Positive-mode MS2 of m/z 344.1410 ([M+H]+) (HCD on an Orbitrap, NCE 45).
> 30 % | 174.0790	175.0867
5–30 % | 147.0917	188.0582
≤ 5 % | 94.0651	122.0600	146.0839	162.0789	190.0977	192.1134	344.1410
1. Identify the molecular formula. C18H18FN3O3
2. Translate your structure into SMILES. Cn1cc(-c2ccco2)nc1CCNC(=O)COc1ccc(F)cc1
